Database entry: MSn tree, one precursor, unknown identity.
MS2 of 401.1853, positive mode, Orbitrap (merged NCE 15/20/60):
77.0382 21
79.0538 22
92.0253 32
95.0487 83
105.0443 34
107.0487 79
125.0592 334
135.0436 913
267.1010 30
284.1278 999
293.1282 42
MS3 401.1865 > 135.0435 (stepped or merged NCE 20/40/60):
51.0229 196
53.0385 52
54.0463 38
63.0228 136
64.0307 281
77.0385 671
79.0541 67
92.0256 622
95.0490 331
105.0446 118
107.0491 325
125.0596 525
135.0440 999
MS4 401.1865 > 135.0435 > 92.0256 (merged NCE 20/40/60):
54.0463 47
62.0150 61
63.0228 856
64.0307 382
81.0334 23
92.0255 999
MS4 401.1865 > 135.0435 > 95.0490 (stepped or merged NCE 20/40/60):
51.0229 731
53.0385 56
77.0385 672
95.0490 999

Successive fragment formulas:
C25H25N2O3+ -(C17H18N2O)-> C8H7O2+ -(C2H3O)-> C6H4O+
C25H25N2O3+ -(C17H18N2O)-> C8H7O2+ -(C2O)-> C6H7O+
Q: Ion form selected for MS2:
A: [M+H]+
Q: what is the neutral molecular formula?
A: C25H24N2O3
Q: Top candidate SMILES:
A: COc1ccc(C(CNC(=O)c2cccc(OC)c2)c2c[nH]c3ccccc23)cc1
